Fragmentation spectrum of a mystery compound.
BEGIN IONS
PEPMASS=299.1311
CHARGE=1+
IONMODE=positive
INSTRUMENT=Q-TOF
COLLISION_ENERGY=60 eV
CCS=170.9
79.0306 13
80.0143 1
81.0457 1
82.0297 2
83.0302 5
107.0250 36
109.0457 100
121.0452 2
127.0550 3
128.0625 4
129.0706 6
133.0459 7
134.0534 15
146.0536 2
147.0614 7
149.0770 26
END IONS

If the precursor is [M+H]+, then M = 299.1311 - 1.0073 = 298.1238 Da.
Of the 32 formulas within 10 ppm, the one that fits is C16H15FN4O (+2.8 ppm, RDBE 11).
Going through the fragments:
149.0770 C10H10F+, loss of C6H6N4O
147.0614 C10H8F+, loss of C6H8N4O
134.0534 C9H7F+, loss of C7H9N4O
133.0459 C9H6F+, loss of C7H10N4O
109.0457 C7H6F+, loss of C9H10N4O; fluorobenzyl
Formula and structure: C16H15FN4O; Cc1noc2ncnc(NC3CCCc4cc(F)ccc43)c12
